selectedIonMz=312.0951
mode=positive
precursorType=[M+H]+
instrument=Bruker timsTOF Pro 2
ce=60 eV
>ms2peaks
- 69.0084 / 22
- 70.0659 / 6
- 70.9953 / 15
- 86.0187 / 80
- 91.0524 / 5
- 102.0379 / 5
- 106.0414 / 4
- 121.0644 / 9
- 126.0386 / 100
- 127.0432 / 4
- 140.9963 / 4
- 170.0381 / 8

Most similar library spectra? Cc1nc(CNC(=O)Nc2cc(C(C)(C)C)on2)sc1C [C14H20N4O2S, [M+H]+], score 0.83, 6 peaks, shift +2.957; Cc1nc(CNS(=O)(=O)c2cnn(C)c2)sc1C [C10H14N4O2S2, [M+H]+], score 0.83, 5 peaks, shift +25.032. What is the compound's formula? C12H17N5OS2. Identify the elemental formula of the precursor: C12H18N5OS2+. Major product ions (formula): 170.0381 C6H8N3OS+, 126.0386 C6H8NS+, 69.0084 C2HN2O+. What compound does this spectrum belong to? 1-[(4,5-dimethyl-1,3-thiazol-2-yl)methyl]-3-(5-propyl-1,3,4-thiadiazol-2-yl)urea. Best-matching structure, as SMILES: n1nc(NC(=O)NCc2nc(C)c(C)s2)sc1CCC.
